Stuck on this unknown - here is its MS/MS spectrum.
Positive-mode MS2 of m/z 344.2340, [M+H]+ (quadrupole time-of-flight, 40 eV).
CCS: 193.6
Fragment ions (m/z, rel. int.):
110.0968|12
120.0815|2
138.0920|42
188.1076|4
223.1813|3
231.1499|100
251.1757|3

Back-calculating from [M+H]+, 344.2340 - 1.0073 yields a neutral mass of 343.2267 Da.
Mass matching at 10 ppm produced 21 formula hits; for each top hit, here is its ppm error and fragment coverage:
C17H30FN3O3 -1.2 ppm, 37%
C11H31FN7O2P +1.9 ppm, 67%
C20H29N3O2 +2.2 ppm, 100%
C10H27F2N9O2 +3.3 ppm, 66%
C13H26FN9O +6.7 ppm, 95%
In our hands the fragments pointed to C20H29N3O2: +2.2 ppm, RDBE 8.
Key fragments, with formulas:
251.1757 C14H23N2O2+, loss of C6H7N
231.1499 C14H19N2O+, loss of C6H11NO
188.1076 C12H14NO+, loss of C8H16N2O
138.0920 C8H12NO+, loss of C12H18N2O
110.0968 C7H12N+, loss of C13H18N2O2
Likely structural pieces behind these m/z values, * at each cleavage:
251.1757 *C(=O)C1CCN(C(C)C(=O)NC2CCCC2)CC1
231.1499 *C(C)N1CCC(C(=O)Nc2ccccc2)CC1
188.1076 *CCC(CC*)C(=O)Nc1ccccc1
138.0920 *C(C)C(=O)NC1CCCC1
The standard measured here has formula C20H29N3O2 and structure CC(C(=O)NC1CCCC1)N1CCC(C(=O)Nc2ccccc2)CC1.
